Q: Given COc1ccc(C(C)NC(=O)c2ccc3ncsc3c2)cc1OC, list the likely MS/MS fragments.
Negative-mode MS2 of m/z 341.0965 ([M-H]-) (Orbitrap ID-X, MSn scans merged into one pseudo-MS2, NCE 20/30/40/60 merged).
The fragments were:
134.007 / 100% [C7H4NS-], 57.976 / 86%, 341.097 / 52% [C18H17N2O3S-], 311.050 / 12% [C16H11N2O3S-], 149.048 / 8%, 296.026 / 6%, 268.031 / 2%, 164.072 / 2% [C9H10NO2-], 206.082 / 2% [C11H12NO3-], 108.022 / 2%
